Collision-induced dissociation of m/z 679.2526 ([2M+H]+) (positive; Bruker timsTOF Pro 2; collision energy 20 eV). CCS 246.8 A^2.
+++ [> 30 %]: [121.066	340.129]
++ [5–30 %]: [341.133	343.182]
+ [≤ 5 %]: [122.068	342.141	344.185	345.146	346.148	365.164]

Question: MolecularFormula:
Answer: C18H17N3O4
Question: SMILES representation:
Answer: COc1ccccc1CNC(=O)Cn1c(-c2ccccc2)noc1=O
